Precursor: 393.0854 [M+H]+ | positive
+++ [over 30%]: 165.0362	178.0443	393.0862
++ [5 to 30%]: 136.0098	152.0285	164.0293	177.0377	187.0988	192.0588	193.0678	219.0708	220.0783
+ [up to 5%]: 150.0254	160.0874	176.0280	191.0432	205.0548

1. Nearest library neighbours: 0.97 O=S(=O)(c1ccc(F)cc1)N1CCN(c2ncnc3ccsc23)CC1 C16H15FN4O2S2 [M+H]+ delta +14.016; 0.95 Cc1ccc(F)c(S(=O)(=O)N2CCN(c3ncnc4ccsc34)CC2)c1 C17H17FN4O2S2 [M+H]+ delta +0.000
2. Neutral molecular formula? C17H17FN4O2S2
3. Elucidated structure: N1(c2ncnc3ccsc23)CCN(S(=O)(=O)c2cccc(C)c2F)CC1
4. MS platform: Bruker timsTOF Pro 2
5. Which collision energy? 40 eV
6. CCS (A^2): 184.0
